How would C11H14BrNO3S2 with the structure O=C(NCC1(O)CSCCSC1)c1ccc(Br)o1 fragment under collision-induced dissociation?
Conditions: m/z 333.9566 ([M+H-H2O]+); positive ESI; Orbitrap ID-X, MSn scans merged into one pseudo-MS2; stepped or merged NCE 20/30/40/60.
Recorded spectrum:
#m/z,Intensity (%),Annotation
44.979,20.0,CHS+
58.995,6.1,C2H3S+
61.011,25.2,C2H5S+
65.038,5.4,
70.995,9.7,C3H3S+
84.003,20.4,C4H4S+
85.010,25.9,C4H5S+
99.026,27.2,C5H7S+
104.983,21.0,C3H5S2+
111.026,10.1,C6H7S+
116.933,8.5,C3H2Br+
116.983,27.0,C4H5S2+
145.014,100.0,C6H9S2+
172.923,27.3,C5H2BrO2+
333.956,9.6,C11H13BrNO2S2+
